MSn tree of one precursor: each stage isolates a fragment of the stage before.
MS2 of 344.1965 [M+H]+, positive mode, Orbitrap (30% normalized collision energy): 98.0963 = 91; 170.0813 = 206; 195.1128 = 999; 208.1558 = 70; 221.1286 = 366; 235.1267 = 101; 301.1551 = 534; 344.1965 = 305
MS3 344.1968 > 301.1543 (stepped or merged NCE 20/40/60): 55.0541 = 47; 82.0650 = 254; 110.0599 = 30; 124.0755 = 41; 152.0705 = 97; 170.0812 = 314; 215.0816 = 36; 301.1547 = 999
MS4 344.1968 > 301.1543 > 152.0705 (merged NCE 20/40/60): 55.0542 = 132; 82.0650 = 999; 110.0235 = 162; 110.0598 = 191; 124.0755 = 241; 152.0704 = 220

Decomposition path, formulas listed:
C19H26N3O3+ -(C2H5N)-> C17H21N2O3+ -(C9H11NO)-> C8H10NO2+
Question: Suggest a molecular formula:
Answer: C19H25N3O3
Question: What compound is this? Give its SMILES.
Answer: COc1ccccc1N1CCN(C(=O)c2nc(C(C)C)oc2C)CC1
Question: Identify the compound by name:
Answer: 1-(2-METHOXYPHENYL)-4-[5-METHYL-2-(PROPAN-2-YL)-1,3-OXAZOLE-4-CARBONYL]PIPERAZINE
